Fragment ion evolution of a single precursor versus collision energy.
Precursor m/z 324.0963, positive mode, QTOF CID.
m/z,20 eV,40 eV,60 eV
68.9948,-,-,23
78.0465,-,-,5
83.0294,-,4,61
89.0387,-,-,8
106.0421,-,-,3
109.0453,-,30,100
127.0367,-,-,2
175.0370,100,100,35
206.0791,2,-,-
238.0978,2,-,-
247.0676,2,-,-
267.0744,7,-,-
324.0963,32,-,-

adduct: [M+H]+
fragments: 175.0370 C8H6F3O+; 68.9948 CF3+
formula: C15H12F3N3O2
name: 4-cyano-N-methyl-N-{[3-(trifluoromethoxy)phenyl]methyl}-1H-pyrrole-2-carboxamide
smiles: CN(Cc1cccc(OC(F)(F)F)c1)C(=O)c1cc(C#N)c[nH]1
